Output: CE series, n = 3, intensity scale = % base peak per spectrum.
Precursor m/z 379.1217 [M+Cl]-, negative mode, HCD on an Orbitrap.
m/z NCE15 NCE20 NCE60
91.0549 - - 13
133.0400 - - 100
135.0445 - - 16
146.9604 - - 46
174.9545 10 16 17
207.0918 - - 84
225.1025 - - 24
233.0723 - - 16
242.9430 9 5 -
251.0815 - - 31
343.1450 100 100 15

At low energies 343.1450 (C22H19N2O2-) dominates the spectrum; 133.0400 (C7H5N2O-) does so at high energies.
Can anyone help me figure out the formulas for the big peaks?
343.1450 C22H19N2O2-; 251.0815 C15H11N2O2-; 233.0723 C15H9N2O-; 225.1025 C14H13N2O-; 207.0918 C14H11N2-; 133.0400 C7H5N2O-; 91.0549 C7H7-
Which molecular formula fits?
C22H20N2O2
Q: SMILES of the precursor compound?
Cc1ccccc1C(=O)Nc1ccccc1NC(=O)c1ccccc1C
